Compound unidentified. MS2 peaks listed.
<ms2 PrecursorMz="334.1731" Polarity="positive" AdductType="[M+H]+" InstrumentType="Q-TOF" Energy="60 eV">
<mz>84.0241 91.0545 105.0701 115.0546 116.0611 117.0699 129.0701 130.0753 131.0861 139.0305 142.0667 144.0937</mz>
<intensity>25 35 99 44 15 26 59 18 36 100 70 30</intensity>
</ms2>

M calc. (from [M+H]+): 334.1731 - 1.0073 = 333.1658 Da
Accurate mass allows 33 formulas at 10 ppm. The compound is C18H21F2N3O (+1.7 ppm, 9 rings plus double bonds).
So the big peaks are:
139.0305 C6H4FN2O+, loss of C12H18FN
131.0861 C10H11+, loss of C8H11F2N3O
129.0701 C10H9+, loss of C8H13F2N3O
117.0699 C9H9+, loss of C9H13F2N3O
115.0546 C9H7+, loss of C9H15F2N3O
105.0701 C8H9+, loss of C10H13F2N3O
91.0545 C7H7+, loss of C11H15F2N3O; benzyl/tropylium
Correct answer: Cc1ccc(C2CC(C)N(C(=O)c3ccnn3CC(F)F)C2)cc1 with formula C18H21F2N3O
The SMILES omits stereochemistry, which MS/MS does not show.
